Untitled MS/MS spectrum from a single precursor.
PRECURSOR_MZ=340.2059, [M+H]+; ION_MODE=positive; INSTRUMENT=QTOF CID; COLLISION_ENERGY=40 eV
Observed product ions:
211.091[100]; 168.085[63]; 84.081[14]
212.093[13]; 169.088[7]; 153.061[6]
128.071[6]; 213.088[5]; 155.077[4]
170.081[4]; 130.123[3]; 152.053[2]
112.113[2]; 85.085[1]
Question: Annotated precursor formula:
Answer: C17H30N3O2S+
Question: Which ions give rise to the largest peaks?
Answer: 211.091 C10H15N2OS+; 168.085 C9H14NS+; 155.077 C8H13NS+; 153.061 C8H11NS+; 130.123 C7H16NO+; 128.071 C6H10NO2+; 84.081 C5H10N+
Question: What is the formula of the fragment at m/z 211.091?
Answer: C10H15N2OS+
Question: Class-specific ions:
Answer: 84.081 = tetrahydropyridinium (piperidine type)
Question: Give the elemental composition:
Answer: C17H29N3O2S
Question: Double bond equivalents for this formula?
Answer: 5
Question: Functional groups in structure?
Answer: urea, piperidine, thiazole
Question: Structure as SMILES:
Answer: CCOC1CCN(C(=O)NCCc2nc(C(C)(C)C)cs2)CC1
